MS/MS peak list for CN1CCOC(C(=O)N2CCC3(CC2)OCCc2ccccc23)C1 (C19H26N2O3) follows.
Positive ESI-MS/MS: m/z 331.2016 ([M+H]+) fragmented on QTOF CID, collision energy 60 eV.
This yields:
strong (>30%): 100.0763 [C5H10NO+] 70.0662 [C4H8N+]
medium (5-30%): 72.0819 [C4H10N+] 141.0705 [C11H9+] 154.0780 [C12H10+] 153.0708 [C12H9+] 129.0702 [C10H9+] 128.0630 [C10H8+]
weak (<5%): 115.0546 [C9H7+] 85.0533 [C4H7NO+]
